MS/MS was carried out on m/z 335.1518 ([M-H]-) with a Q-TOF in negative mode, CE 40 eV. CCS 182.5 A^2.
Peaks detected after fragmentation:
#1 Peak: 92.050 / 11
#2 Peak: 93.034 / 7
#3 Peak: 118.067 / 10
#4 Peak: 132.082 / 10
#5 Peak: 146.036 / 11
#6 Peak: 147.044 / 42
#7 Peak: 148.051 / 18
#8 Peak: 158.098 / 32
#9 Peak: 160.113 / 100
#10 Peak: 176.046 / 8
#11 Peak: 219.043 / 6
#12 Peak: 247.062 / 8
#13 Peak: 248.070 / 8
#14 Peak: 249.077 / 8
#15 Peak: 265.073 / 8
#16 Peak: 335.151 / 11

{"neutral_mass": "336.1586", "precursor_ion": "C19H19N4O2-", "fragments": "176.046 C8H6N3O2-; 160.113 C11H14N-; 158.098 C11H12N-; 148.051 C7H6N3O-; 146.036 C7H4N3O-; 132.082 C9H10N-; 118.067 C8H8N-; 92.050 C6H6N-", "formula": "C19H20N4O2", "rdbe": "12", "groups": "amide, phenol, benzene ring, pyridine, pyrazole", "smiles": "Cn1ncc2c(O)c(C(=O)N(CC3CCC3)c3ccccc3)cnc21"}
